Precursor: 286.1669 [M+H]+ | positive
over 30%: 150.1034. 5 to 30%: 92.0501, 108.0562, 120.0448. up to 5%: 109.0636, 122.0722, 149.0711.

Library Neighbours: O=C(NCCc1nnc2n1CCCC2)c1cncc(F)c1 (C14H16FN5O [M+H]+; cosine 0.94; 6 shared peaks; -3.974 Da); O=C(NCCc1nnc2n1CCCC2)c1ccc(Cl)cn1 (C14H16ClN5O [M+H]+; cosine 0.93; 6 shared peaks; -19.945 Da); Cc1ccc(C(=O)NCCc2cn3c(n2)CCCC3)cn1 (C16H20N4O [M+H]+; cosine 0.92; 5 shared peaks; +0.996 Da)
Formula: C15H19N5O
Smiles: Cc1cncc(C(=O)NCCc2nnc3n2CCCC3)c1
Name: 5-methyl-N-(2-{5H,6H,7H,8H-[1,2,4]triazolo[4,3-a]pyridin-3-yl}ethyl)pyridine-3-carboxamide
Instrument: Bruker timsTOF Pro 2
Collision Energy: 40 eV
Ccs: 172.6
